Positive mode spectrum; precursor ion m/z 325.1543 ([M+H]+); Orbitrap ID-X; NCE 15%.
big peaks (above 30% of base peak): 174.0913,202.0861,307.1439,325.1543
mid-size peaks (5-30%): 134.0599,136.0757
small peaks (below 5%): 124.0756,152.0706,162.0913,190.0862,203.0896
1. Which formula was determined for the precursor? C19H21N2O3+
2. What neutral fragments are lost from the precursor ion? H2O (water) to 307.1439
3. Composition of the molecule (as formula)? C19H20N2O3
4. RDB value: 11
5. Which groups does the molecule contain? ketone, methoxy, aniline nitrogen, benzene ring
6. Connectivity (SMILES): COc1ccccc1NC1C=CC(=O)C1Nc1ccccc1OC
